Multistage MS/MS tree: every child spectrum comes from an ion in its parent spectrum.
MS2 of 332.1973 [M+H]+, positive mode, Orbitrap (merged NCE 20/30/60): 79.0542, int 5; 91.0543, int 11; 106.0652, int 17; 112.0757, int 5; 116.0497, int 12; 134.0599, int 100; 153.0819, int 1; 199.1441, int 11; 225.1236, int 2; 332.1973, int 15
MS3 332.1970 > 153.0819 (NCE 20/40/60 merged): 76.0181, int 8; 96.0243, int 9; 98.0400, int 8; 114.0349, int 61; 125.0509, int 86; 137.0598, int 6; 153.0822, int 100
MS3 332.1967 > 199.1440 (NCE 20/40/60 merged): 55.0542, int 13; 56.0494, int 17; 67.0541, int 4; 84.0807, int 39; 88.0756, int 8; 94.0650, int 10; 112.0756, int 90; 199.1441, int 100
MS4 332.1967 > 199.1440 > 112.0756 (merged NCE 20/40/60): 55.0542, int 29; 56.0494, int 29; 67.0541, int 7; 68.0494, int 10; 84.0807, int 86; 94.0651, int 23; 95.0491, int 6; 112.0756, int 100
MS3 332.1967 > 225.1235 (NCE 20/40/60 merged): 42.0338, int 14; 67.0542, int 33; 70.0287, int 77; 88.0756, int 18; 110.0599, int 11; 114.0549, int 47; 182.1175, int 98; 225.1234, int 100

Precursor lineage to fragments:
C18H26N3O3+ -(C8H7NO)-> C10H19N2O2+ -(C4H9NO)-> C6H10NO+
C18H26N3O3+ -(C7H9N)-> C11H17N2O3+
State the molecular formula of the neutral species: C18H25N3O3. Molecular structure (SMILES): CNc1ccccc1C(=O)N1CCC(C(=O)N2CCOCC2)CC1.
